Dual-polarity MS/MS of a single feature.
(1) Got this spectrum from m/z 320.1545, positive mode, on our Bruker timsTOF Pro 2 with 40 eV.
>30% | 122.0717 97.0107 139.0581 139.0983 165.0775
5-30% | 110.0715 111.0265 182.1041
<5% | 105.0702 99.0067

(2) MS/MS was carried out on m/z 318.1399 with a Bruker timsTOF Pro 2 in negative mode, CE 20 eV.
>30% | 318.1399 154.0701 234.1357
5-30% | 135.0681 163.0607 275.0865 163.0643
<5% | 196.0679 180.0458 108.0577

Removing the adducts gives 319.1472 from 320.1545 as [M+H]+, 319.1472 from 318.1399 as [M-H]-.
Formula	C15H21N5OS
Fragments	from the [M+H]+ precursor, 165.0775 C7H9N4O+; 139.0983 C6H11N4+; 139.0581 C8H11S+; 122.0717 C6H8N3+; 97.0107 C5H5S+
Smiles	CC(C)C(NC(=O)NCc1nnc2n1CCC2)c1cccs1
